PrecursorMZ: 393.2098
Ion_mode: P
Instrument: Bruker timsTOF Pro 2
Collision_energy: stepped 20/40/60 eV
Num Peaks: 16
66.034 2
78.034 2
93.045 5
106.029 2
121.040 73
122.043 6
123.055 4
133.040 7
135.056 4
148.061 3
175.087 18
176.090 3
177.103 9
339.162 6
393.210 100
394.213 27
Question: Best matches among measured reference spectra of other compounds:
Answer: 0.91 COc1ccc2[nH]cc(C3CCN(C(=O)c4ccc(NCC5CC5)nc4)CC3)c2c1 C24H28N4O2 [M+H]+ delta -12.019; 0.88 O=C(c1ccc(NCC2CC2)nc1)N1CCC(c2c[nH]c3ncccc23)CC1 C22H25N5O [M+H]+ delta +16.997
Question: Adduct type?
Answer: [M+H]+
Question: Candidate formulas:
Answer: C12H28ClF3N8O (-0.4 ppm), C22H30ClFN2O (-1.4 ppm), C11H29FN6O8 (-1.4 ppm), C23H25FN4O (+3.3 ppm), C15H29FN6O3S (+4.9 ppm); 75 CHNOPSFCl formulas within 10 ppm
Question: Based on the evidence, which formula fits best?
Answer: C23H25FN4O
Question: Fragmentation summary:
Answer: 339.162 C19H20FN4O+; 177.103 C10H13N2O+; 175.087 C10H11N2O+; 135.056 C7H7N2O+; 133.040 C7H5N2O+; 123.055 C6H7N2O+; 121.040 C6H5N2O+; 93.045 C5H5N2+
Question: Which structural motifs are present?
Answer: amide, benzene ring, pyridine, indole, piperidine, aryl fluoride
Question: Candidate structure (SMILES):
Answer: O=C(c1ccc(NCC2CC2)nc1)N1CCC(c2c[nH]c3cc(F)ccc23)CC1
